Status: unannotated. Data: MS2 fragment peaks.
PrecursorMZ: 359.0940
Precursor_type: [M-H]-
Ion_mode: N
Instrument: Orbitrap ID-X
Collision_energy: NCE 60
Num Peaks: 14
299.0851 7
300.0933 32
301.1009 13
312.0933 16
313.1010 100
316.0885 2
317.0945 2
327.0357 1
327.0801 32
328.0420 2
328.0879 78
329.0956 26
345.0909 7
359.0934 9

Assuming [M-H]-, what neutral mass results? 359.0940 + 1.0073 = 360.1013 Da.
61 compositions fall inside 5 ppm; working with C20H13FN4O2 (-2.7 ppm; RDBE 16).
Fragments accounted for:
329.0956 C20H12FN3O-, loss of nitric oxide (NO)
328.0879 C20H11FN3O-, loss of HNO
327.0801 C20H10FN3O-, loss of H2NO
313.1010 C20H12FN3-, loss of a nitro radical (NO2)
312.0933 C20H11FN3-, loss of HNO2
Product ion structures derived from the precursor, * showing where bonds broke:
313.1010 *c1ccc(-c2nc(-c3ccc(F)cc3)c(-c3ccncc3)[nH]2)cc1
312.0933 *c1ccc(-c2nc(-c3ccc(F)cc3)c(-c3ccncc3)[nH]2)cc1
Best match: O=[N+]([O-])c1ccc(-c2nc(-c3ccc(F)cc3)c(-c3ccncc3)[nH]2)cc1 [C20H13FN4O2]
